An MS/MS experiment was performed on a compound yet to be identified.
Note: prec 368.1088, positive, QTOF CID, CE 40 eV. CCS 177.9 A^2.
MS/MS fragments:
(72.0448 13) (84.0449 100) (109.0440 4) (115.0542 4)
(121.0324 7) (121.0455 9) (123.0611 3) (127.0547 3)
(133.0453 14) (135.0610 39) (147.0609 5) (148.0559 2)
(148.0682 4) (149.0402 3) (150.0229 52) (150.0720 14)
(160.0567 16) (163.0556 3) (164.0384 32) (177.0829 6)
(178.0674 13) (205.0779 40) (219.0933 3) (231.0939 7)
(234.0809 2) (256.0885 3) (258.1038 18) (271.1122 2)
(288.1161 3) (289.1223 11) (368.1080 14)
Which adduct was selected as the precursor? [M+H]+. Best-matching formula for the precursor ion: C16H19FN3O4S+. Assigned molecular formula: C16H18FN3O4S. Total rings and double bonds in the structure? 9. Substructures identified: sulfonamide, benzene ring, morpholine, aryl fluoride. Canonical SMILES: CS(=O)(=O)N1CCOC(c2nnc(C3(c4ccc(F)cc4)CC3)o2)C1.
